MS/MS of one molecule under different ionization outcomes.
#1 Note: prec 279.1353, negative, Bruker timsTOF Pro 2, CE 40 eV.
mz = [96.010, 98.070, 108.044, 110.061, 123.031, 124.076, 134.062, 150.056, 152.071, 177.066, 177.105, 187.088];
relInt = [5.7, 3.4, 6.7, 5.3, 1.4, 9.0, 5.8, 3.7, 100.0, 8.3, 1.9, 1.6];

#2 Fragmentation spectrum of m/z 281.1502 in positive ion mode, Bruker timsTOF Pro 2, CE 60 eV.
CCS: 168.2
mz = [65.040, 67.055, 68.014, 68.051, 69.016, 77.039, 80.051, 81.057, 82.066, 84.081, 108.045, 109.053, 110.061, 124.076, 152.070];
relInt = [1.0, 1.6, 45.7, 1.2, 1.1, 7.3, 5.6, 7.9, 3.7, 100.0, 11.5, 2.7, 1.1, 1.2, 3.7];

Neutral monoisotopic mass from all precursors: 280.1426 from 279.1353 as [M-H]-; 280.1429 from 281.1502 as [M+H]+.
1. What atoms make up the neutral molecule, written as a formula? C14H20N2O4
2. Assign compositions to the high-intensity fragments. from the [M-H]- precursor, 177.066 C9H9N2O2-; 152.071 C8H10NO2-; 134.062 C8H8NO-; 124.076 C7H10NO-; 108.044 C6H6NO-
3. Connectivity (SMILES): C(=O)(O)C1CCCCN1C(=O)c1cc(C(C)CC)no1
